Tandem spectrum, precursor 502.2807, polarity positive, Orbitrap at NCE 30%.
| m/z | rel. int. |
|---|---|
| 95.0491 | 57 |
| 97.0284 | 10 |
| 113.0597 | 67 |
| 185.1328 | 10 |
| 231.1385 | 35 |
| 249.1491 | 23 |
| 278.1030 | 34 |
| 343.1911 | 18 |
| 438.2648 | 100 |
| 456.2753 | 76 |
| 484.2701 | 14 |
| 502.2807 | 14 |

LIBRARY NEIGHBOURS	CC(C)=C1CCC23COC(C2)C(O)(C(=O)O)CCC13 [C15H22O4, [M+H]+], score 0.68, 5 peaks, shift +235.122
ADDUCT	[M+H]+
FORMULA	C28H39NO7
RDBE	10
SMILES	CC(C)C(C(=O)O)N1Cc2c(cc(O)c3c2OC2(C3)C(C)CCC3C(C)(C)C(O)C(O)CC32C)C1=O
